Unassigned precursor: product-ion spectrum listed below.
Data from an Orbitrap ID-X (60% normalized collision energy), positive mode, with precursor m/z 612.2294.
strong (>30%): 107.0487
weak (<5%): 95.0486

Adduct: [M+NH4]+
Formula: C28H34O14
Smiles: O=C(C=Cc1ccc(OC2OC(CO)C(O)C(O)C2O)cc1)OCc1ccc(OC2OC(CO)C(O)C(O)C2O)cc1
Name: Shancigusin I
